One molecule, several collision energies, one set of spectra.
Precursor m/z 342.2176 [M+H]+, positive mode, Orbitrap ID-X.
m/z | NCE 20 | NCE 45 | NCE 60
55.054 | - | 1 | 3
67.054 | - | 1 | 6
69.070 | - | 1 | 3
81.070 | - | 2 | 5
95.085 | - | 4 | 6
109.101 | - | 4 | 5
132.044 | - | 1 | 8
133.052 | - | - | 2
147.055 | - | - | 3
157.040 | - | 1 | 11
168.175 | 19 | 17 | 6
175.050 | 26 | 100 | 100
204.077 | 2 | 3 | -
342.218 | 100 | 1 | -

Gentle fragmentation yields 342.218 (C20H28N3O2+) as the main ion, while stronger fragmentation makes 175.050 (C9H7N2O2+) the main ion.
{"fragments": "175.050 C9H7N2O2+, 168.175 C11H22N+, 157.040 C9H5N2O+", "formula": "C20H27N3O2", "smiles": "O=C1NCc2c(NC(=O)N3CCCC4(CCCCC4)CC3)cccc21"}
